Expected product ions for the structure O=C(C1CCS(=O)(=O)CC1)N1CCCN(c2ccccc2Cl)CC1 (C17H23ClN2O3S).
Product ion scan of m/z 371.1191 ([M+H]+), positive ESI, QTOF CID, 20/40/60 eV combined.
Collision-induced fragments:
m/z        intensité  attribution
67.055     7          C5H7+
130.066    3          C9H8N+
133.032    41         C5H9O2S+
140.027    6          C7H7ClN+
154.043    8          C8H9ClN+
160.043    4          C6H10NO2S+
161.027    24         C6H9O3S+
166.043    5          C9H9ClN+
168.058    4          C9H11ClN+
183.069    2          C9H12ClN2+
211.101    12         C11H16ClN2+
218.085    23         C9H16NO3S+
244.101    7          C11H18NO3S+
328.078    6          C15H19ClNO3S+
371.120    100        C17H24ClN2O3S+
